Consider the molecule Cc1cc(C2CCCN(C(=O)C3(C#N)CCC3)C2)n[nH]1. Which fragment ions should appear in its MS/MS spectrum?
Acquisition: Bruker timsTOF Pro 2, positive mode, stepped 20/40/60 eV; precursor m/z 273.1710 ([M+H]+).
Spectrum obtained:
(273.172, 100) (C15H21N4O+)
(245.140, 15) (C13H17N4O+)
(149.108, 27) (C9H13N2+)
(137.108, 4) (C8H13N2+)
(133.077, 2) (C8H9N2+)
(121.076, 4) (C7H9N2+)
(95.061, 33) (C5H7N2+)
(93.058, 2) (C6H7N+)
(80.050, 4) (C5H6N+)
